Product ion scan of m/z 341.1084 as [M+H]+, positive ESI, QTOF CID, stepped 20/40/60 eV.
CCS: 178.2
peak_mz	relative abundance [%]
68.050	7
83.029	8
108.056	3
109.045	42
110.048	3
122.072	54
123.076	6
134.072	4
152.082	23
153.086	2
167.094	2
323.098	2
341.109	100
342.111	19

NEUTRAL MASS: 340.1005
PRECURSOR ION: C14H18FN4O3S+
FRAGMENTS: 152.082 C7H10N3O+, 134.072 C7H8N3+, 122.072 C6H8N3+, 109.045 C7H6F+, 108.056 C5H6N3+
DIAGNOSTIC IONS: 109.045 = fluorobenzyl
FORMULA: C14H17FN4O3S
RDBE: 8
GROUPS: sulfonamide; benzene ring; aryl fluoride
SMILES: Cc1c(F)cccc1S(=O)(=O)NCc1nnc(C2CCOC2)[nH]1
NAME: 3-fluoro-2-methyl-N-{[5-(oxolan-3-yl)-4H-1,2,4-triazol-3-yl]methyl}benzene-1-sulfonamide
